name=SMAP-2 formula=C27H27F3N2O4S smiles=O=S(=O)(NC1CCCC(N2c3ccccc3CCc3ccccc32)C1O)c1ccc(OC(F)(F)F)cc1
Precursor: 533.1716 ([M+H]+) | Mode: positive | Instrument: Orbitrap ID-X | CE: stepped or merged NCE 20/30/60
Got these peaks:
large (> 30 %): 196.1122	97.0646 | medium (5–30 %): 79.0540	96.0806	189.0272	180.0811	195.1045	274.1597	181.0888	533.1737	67.0540 | small (≤ 5 %): 224.9834	113.0834	194.0966	69.0696	118.0649	242.0098	338.0680	95.0489	179.0315
